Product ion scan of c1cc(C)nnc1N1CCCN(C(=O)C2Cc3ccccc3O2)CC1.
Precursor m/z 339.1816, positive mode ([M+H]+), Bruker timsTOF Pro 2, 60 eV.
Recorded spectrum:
(91.0548,1000)
(122.0721,381)
(150.1032,212)
(119.0499,192)
(136.0876,125)
(95.0612,73)
(148.0872,59)
(110.0720,57)
(103.0548,53)
(93.0450,52)
(134.0725,34)
(77.0388,26)
(65.0388,25)
(176.1192,24)
(109.0769,23)
